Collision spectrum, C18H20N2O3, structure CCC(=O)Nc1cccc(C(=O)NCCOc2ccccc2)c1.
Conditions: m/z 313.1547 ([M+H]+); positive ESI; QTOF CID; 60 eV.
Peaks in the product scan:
	65.039  18
	77.039  15
	91.054  10
	92.050  100
	93.034  8
	93.070  8
	103.054  21
	120.045  20
	120.081  27
	133.053  25
	148.077  33
	176.072  14
